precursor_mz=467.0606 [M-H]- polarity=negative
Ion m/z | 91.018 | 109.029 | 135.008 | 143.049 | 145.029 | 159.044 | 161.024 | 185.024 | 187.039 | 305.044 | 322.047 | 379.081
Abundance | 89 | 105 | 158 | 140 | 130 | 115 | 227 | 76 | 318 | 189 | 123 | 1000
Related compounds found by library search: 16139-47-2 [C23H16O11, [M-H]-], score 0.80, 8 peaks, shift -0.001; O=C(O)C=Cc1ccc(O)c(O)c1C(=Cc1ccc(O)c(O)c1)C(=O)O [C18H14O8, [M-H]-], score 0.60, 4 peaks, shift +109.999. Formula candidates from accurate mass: C16H19ClF2N4O6S (-0.7 ppm), C23H16O11 (-3.0 ppm), C18H13FN10OS2 (-4.4 ppm); 233 CHNOPSFCl formulas within 5 ppm. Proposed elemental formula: C23H16O11. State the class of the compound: Benzopyrans / 1-benzopyrans. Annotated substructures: carboxylic acid, alcohol, benzene ring. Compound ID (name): cromolyn. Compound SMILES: O=C(O)c1cc(=O)c2c(OCC(O)COc3cccc4oc(C(=O)O)cc(=O)c34)cccc2o1. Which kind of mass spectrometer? Orbitrap ID-X. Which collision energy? NCE 20/30/60 merged.
